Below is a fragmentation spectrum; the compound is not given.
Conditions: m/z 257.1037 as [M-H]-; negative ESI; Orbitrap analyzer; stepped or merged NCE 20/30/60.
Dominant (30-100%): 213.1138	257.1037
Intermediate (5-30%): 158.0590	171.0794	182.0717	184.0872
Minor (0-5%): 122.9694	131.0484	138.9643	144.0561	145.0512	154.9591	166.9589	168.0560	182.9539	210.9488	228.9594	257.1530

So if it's [M-H]-, the molecule itself is 257.1037 + 1.0073 = 258.1110 Da.
8 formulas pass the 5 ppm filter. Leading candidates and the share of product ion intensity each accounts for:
C8H15ClN8 +0.6 ppm, 1%
C9H19FO7 -2.0 ppm, 41%
C8H14F4N4O +2.3 ppm, 39%
C12H18O6 +2.5 ppm, 0%
C13H14N4O2 -2.7 ppm, 84%
Note: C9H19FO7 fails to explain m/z 184.0872, but C13H14N4O2 accounts for it as C11H10N3-.
Most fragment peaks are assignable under C13H14N4O2, so it is kept (-2.7 ppm, RDBE 9).
Fragment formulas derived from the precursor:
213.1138 C12H13N4-, loss of carbon dioxide (CO2)
184.0872 C11H10N3-, loss of C2H3NO2
182.0717 C11H8N3-, loss of C2H5NO2
171.0794 C10H9N3-, loss of C3H4NO2
158.0590 C8H6N4-, loss of C5H7O2
Product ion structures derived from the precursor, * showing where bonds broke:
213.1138 *C1CCN(c2ccc3nccnc3n2)CC1
Answer: C13H14N4O2, O=C(O)C1CCN(c2ccc3nccnc3n2)CC1
